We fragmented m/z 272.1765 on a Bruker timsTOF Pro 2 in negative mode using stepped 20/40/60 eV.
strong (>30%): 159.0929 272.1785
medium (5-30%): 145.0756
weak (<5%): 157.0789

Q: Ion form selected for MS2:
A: [M-H]-
Q: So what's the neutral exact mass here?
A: 273.1841
Q: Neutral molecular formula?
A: C16H23N3O
Q: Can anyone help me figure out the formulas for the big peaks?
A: 159.0929 C10H11N2-; 157.0789 C10H9N2-
Q: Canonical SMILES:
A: Cc1cc2ncn(CC(=O)NC(C)C(C)C)c2cc1C
Q: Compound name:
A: 2-(5,6-dimethyl-1H-1,3-benzodiazol-1-yl)-N-(3-methylbutan-2-yl)acetamide
